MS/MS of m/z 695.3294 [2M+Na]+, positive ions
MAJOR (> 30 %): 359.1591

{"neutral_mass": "336.1699", "formula": "C18H20N6O", "precursor_ion": "C36H40N12NaO2+", "instrument": "Bruker timsTOF Pro 2", "collision_energy": "20 eV", "ccs": "259.2"}
